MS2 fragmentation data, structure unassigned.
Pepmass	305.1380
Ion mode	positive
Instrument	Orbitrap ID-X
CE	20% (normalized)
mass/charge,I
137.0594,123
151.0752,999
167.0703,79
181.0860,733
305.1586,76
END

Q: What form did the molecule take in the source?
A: [M+H]+
Q: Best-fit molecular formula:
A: C17H20O5
Q: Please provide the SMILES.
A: COc1cc(CCc2cc(OC)c(O)c(OC)c2)ccc1O
Q: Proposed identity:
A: Dendrophenol
